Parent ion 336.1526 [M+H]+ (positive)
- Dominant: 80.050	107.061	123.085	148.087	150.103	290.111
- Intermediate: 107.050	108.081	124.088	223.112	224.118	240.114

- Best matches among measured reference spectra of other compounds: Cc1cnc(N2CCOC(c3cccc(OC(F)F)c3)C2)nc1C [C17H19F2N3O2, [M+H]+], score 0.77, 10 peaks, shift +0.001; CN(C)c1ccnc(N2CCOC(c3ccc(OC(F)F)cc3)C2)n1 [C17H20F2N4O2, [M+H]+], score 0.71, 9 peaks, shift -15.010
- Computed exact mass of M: 335.1445
- Formula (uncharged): C17H19F2N3O2
- What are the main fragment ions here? 290.111 C15H14F2N3O+; 224.118 C14H14N3+; 150.103 C8H12N3+; 148.087 C8H10N3+; 107.050 C7H7O+
- Translate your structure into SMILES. Cc1cnc(N2CCOC(c3ccc(OC(F)F)cc3)C2)nc1C
- Instrument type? Bruker timsTOF Pro 2
- Energy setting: 60 eV
- CCS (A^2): 177.5
